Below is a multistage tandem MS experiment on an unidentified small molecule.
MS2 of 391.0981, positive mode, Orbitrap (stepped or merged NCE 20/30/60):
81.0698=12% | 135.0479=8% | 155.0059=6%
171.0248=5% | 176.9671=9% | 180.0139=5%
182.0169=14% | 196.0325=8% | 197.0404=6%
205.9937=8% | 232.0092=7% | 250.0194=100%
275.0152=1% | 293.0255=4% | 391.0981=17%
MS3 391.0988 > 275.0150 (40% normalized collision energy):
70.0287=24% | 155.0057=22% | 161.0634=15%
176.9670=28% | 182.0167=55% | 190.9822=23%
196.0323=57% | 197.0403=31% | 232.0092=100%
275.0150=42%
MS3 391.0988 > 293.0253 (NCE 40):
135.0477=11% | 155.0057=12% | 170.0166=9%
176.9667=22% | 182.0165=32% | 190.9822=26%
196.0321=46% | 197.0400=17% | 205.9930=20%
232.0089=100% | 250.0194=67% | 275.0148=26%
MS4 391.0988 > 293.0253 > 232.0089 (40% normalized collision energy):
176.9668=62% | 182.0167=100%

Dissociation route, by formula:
C17H22Cl2FN2O3+ -(C6H12O2)-> C11H10Cl2FN2O+
C17H22Cl2FN2O3+ -(C6H10O)-> C11H12Cl2FN2O2+ -(CH3NO2)-> C10H9Cl2FN+
{"adduct": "[M+H]+", "formula": "C17H21Cl2FN2O3", "smiles": "O=C(NC1CCC(O)CC1)N1CCOC(c2cc(F)c(Cl)cc2Cl)C1"}
